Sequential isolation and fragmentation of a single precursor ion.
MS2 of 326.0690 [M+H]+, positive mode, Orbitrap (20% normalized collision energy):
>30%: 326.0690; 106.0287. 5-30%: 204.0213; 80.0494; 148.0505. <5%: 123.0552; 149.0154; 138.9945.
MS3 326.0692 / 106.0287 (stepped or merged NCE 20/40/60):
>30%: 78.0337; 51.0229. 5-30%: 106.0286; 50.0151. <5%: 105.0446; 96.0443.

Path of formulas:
C17H13ClN3O2+, minus C11H9ClN2O gives C6H4NO+
FORMULA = C17H12ClN3O2
SMILES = O=C(NN=Cc1ccc(-c2ccc(Cl)cc2)o1)c1cccnc1
NAME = N'-{(E)-[5-(4-chlorophenyl)furan-2-yl]methylidene}pyridine-3-carbohydrazide
